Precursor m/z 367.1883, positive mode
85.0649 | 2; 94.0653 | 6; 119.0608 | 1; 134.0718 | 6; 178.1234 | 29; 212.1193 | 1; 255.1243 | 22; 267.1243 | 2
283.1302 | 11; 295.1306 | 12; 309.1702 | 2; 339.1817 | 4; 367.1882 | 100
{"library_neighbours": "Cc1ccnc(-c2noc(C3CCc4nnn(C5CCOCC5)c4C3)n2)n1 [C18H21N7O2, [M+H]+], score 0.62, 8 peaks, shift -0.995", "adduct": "[M+H]+", "formula": "C19H22N6O2", "fragments": "295.1306 C15H15N6O+, 283.1302 C14H15N6O+, 134.0718 C7H8N3+, 94.0653 C6H8N+", "rdbe": "12", "groups": "pyridine", "smiles": "Cc1ccnc(-c2noc(C3CCc4nnn(C5CCOCC5)c4C3)n2)c1", "instrument": "Bruker timsTOF Pro 2", "collision_energy": "20 eV", "ccs": "188.7"}
